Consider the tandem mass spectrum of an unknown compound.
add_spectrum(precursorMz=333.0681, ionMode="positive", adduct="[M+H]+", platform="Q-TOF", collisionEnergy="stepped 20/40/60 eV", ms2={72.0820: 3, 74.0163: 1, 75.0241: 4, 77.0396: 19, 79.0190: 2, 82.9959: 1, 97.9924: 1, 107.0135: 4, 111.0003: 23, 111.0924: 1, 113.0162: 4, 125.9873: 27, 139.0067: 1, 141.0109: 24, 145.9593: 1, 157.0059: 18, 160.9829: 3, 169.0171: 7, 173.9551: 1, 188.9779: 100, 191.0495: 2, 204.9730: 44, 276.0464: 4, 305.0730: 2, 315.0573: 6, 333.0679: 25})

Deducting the [M+H]+ adduct from the precursor gives 333.0681 - 1.0073 = 332.0608 Da.
Taking C13H17ClN2O4S from the 104 candidates at 10 ppm (+3.2 ppm error, RDBE 6).
Breaking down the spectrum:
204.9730 C7H6ClO3S+, loss of C6H12N2O
188.9779 C7H6ClO2S+, loss of C6H12N2O2
141.0109 C7H6ClO+, loss of C6H12N2O3S
111.0003 C6H4Cl+, loss of C7H14N2O4S
77.0396 C6H5+, loss of C7H13ClN2O4S; phenyl
Q: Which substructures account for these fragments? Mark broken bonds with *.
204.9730 *S(=O)(=O)c1ccc(OC)c(Cl)c1
141.0109 *c1ccc(OC)c(Cl)c1
111.0003 *c1ccc(*)c(Cl)c1
Correct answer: COc1ccc(S(=O)(=O)NC2C(=O)NCC2(C)C)cc1Cl with formula C13H17ClN2O4S
